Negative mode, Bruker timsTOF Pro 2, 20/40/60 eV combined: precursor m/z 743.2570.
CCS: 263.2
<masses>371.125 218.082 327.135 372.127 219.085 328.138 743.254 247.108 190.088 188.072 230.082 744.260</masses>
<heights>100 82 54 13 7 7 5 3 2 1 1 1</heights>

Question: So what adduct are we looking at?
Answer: [2M-H]-
Question: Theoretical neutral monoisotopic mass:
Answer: 372.1321
Question: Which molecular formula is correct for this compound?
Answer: C19H20N2O6
Question: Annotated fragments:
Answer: 371.125 C19H19N2O6-, 327.135 C18H19N2O4-, 218.082 C12H12NO3-
Question: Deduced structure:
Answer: COc1ccc(CNC(=O)C2CC(=O)N(Cc3ccco3)C2)cc1C(=O)O
